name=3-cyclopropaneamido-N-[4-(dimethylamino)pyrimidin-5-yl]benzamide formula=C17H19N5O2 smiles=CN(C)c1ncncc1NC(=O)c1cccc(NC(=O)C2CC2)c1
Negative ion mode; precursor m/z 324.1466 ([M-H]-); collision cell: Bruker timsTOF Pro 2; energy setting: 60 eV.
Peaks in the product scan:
Big peaks: 84.046 [C4H6NO-]	92.051 [C6H6N-]	149.047 [C6H5N4O-]
Mid-size peaks: 119.035 [C5H3N4-]	134.022	159.069	183.043	211.063 [C11H7N4O-]
Ion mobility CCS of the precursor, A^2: 184.5
